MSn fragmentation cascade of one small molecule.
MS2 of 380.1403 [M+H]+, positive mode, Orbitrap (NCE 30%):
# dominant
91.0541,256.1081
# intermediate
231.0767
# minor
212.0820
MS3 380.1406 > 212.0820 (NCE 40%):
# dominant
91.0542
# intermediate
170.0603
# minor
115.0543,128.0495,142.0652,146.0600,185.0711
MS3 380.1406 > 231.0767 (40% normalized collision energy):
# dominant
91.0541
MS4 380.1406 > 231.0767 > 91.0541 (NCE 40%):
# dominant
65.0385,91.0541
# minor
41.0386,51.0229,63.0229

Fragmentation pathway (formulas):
C21H19FN3O3+ -(C9H9FO2)-> C12H10N3O+
1. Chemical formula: C21H18FN3O3
2. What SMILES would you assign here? Fc1cccc2c1CN(C(=O)c1cnc(OCc3ccccc3)cn1)CCO2
